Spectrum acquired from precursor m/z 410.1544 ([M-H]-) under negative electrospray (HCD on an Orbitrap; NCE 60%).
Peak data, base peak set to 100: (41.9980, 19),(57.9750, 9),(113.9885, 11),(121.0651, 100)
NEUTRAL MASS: 411.1617
PRECURSOR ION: C22H24N3O3S-
FRAGMENTS: 57.9750 CNS-; 41.9980 CNO-
FORMULA: C22H25N3O3S
GROUPS: amide; thioether; benzene ring
NAME: 2-({5-[(2,6-dimethylphenoxy)methyl]-1,3,4-oxadiazol-2-yl}sulfanyl)-N-(2,4,6-trimethylphenyl)acetamide
SMILES: Cc1cc(C)c(NC(=O)CSc2nnc(COc3c(C)cccc3C)o2)c(C)c1
